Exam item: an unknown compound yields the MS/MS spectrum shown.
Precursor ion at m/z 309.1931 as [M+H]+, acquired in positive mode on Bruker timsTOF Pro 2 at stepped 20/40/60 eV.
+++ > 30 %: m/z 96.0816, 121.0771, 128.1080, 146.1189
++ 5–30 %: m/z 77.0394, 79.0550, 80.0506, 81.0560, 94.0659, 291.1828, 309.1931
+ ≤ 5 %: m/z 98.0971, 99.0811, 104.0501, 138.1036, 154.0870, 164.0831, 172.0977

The [M+H]+ assignment implies a neutral mass of 309.1931 - 1.0073 = 308.1858 Da.
15 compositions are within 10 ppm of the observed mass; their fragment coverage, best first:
C15H24N4O3 +3.2 ppm, 100%
C9H25N8O2P +6.5 ppm, 82%
C10H22F2N8O -8.6 ppm, 79%
C12H25FN4O4 -0.5 ppm, 78%
C13H29N2O4P -2.2 ppm, 76%
Fragment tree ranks C15H24N4O3 first (+3.2 ppm, RDBE 6).
Explained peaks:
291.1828 C15H23N4O2+, loss of water (H2O)
146.1189 C7H16NO2+, loss of C8H9N3O
128.1080 C7H14NO+, loss of C8H11N3O2
121.0771 C7H9N2+, loss of C8H16N2O3
96.0816 C6H10N+, loss of C9H15N3O3
94.0659 C6H8N+, loss of C9H17N3O3
81.0560 C5H7N+, loss of C10H18N3O3
80.0506 C5H6N+, loss of C10H19N3O3
79.0550 C6H7+, loss of C9H18N4O3
Correct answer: c1n[nH]c2c1CCC(NC(=O)N1CCC(O)(COC)CC1)C2 with formula C15H24N4O3
